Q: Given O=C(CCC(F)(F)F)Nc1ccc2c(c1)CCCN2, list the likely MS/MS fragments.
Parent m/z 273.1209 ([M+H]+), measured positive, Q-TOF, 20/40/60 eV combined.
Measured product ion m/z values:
strong (>30%): 273.1223 [C13H16F3N2O+] 245.0904 [C11H12F3N2O+] 121.0765 [C7H9N2+]
medium (5-30%): 125.0214 [C4H4F3O+] 97.0265 [C3H4F3+] 94.0656 77.0206 [C3H3F2+]
weak (<5%): 149.1077 [C9H13N2+] 132.0815 122.0606 93.0577 [C6H7N+] 77.0396
